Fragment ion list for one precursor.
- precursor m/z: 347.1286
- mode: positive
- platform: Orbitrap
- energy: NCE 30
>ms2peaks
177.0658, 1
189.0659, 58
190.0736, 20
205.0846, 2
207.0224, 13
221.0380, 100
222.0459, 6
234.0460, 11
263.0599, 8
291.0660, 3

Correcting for [M+H]+, the parent compound comes out at 347.1286 - 1.0073 = 346.1213 Da.
44 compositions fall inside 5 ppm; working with C15H18N6O2S (+0.4 ppm; RDBE 10).
Key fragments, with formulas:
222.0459 C10H10N2O2S+, loss of C5H9N4
221.0380 C10H9N2O2S+, loss of C5H10N4
207.0224 C9H7N2O2S+, loss of C6H12N4
190.0736 C10H10N2O2+, loss of C5H9N4S
189.0659 C10H9N2O2+, loss of C5H10N4S
Substructure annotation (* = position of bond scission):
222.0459 *SCc1cn2cccc(C(=O)OC)c2n1
221.0380 *SCc1cn2cccc(C(=O)OC)c2n1
207.0224 *OC(=O)c1cccn2cc(CS*)nc12
190.0736 *Cc1cn2cccc(C(=O)OC)c2n1
Annotation: COC(=O)c1cccn2cc(CSc3nnnn3C(C)(C)C)nc12, C15H18N6O2S
